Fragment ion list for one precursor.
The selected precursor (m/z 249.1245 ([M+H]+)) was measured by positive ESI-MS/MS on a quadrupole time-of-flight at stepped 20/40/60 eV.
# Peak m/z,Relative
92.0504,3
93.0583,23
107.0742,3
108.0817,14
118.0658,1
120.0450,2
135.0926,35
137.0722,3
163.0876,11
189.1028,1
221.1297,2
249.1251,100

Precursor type [M+H]+; M(neutral) = 249.1245 - 1.0073 = 248.1172 Da.
Within 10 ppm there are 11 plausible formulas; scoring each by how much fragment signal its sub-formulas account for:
C13H16N2O3 +4.6 ppm, 99%
C11H18F2N2S +5.4 ppm, 80%
C11H13FN6 -5.4 ppm, 83%
C8H17ClN6O +8.0 ppm, 54%
C7H17N6O2P +8.7 ppm, 98%
Fragment-based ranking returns C13H16N2O3; error = +4.6 ppm, RDBE = 7.
Fragment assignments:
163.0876 C9H11N2O+, loss of C4H6O2
135.0926 C8H11N2+, loss of C5H6O3
93.0583 C6H7N+, loss of C7H10NO3
92.0504 C6H6N+, loss of C7H11NO3
Fragment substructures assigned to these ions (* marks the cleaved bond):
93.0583 *c1ccnc(C)c1
92.0504 *c1ccnc(C)c1
Taken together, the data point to 2-[3-(2-methylpyridine-4-amido)cyclobutyl]acetic acid (C13H16N2O3; n1ccc(C(=O)NC2CC(CC(=O)O)C2)cc1C).
